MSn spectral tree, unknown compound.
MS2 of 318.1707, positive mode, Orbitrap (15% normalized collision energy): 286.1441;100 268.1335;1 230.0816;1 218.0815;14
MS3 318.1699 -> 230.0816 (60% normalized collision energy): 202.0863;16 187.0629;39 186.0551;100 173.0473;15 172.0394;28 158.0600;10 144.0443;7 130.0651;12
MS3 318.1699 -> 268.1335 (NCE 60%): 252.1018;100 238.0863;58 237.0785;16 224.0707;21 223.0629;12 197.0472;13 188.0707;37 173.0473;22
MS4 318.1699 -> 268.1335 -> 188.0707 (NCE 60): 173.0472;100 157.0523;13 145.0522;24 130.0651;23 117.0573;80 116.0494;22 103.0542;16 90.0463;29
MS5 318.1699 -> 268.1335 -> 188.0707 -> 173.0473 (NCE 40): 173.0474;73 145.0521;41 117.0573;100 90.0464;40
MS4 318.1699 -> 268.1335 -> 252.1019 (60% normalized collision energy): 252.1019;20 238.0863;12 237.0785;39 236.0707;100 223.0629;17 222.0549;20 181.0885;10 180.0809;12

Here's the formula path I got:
C18H24NO4+ -(C5H12O)-> C13H12NO3+
C18H24NO4+ -(CH6O2)-> C17H18NO2+ -(C6H8)-> C11H10NO2+ -(CH3)-> C10H7NO2+
C18H24NO4+ -(CH6O2)-> C17H18NO2+ -(CH4)-> C16H14NO2+
Adduct: [M+H]+
Formula: C18H23NO4
Class: Organoheterocyclic compounds / Furopyridines
Smiles: c1(OC)c2c(nc3occc13)C(CC=C(C)C)(OC)C(O)CC2
Name: Haplophyllidine
